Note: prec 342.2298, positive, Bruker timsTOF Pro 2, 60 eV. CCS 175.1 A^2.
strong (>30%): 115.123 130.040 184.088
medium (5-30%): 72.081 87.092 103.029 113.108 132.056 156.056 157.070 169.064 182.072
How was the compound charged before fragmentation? [M+H]+
Exact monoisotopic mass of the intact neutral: 341.2216
Precursor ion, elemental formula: C19H28N5O+
Annotate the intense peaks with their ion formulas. 184.088 C11H10N3+; 130.040 C7H4N3+; 115.123 C6H15N2+; 103.029 C6H3N2+; 72.081 C4H10N+
Assign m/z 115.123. C6H15N2+
How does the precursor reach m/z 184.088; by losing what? C8H18N2O
Identify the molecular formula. C19H27N5O
Ring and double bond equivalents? 9
Functional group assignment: amide, tertiary amine, aniline nitrogen, nitrile, pyridine, piperidine, piperazine
Give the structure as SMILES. C1CC(CC(=O)N2CCN(CC)CC2)CCN1c1ccc(C#N)nc1
